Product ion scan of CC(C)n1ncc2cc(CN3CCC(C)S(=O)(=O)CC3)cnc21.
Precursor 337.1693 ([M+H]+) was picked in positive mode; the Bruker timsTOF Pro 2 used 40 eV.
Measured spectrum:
W ≤ 5 %: m/z 176.119 [C10H14N3+]
M 5–30 %: m/z 134.072 [C7H8N3+]
S > 30 %: m/z 132.056 [C7H6N3+]; 174.103 [C10H12N3+]
CCS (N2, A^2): 183.5
